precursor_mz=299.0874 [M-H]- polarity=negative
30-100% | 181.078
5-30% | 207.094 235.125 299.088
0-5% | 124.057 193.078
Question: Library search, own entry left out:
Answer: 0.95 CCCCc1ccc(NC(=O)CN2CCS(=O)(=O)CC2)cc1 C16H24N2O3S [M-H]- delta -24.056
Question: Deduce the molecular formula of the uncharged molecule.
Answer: C13H17FN2O3S
Question: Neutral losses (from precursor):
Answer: O2S (sulfur dioxide) to 235.125
Question: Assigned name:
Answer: 2-(1,1-dioxo-1lambda6-thiomorpholin-4-yl)-N-(3-fluoro-4-methylphenyl)acetamide
Question: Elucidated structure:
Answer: N1(CC(=O)Nc2ccc(C)c(F)c2)CCS(=O)(=O)CC1
Question: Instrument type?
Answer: Bruker timsTOF Pro 2
Question: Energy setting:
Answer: 20 eV
Question: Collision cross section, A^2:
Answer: 169.3
